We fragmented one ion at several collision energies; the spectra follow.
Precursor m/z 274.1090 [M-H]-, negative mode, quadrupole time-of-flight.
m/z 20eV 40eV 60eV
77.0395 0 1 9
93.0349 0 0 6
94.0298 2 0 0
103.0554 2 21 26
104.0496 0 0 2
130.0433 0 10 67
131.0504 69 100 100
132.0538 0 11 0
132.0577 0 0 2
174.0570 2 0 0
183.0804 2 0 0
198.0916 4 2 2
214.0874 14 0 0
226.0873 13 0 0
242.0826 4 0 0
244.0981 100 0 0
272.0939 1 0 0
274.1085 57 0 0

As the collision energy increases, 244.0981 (C14H14NO3-) gives way to 131.0504 (C9H7O-) as the dominant ion.
{"formula": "C15H17NO4", "smiles": "O=C(NCC1(CO)COC1)C1=Cc2ccccc2OC1"}
